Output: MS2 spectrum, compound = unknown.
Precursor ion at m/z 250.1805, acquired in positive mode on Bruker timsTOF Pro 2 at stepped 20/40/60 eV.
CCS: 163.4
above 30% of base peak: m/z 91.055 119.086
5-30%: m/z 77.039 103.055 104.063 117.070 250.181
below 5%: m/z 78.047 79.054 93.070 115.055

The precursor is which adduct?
[M+H]+
Molecular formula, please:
C15H23NO2
Structure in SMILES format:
CCc1ccc(CNCC2(O)CCOC2C)cc1
